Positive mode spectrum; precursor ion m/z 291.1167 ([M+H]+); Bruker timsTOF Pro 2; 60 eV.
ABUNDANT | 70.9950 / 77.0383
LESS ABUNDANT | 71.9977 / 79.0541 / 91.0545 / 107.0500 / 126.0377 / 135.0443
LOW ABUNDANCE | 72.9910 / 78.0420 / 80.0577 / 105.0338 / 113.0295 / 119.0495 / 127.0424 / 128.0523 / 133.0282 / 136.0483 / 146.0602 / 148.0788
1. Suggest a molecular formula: C15H18N2O2S
2. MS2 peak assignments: 135.0443 C8H7O2+; 126.0377 C6H8NS+; 91.0545 C7H7+; 79.0541 C6H7+; 77.0383 C6H5+
3. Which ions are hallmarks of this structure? 91.0545 = benzyl/tropylium, 77.0383 = phenyl
4. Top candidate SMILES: CCc1nc(CN(C)Cc2ccccc2C(=O)O)cs1
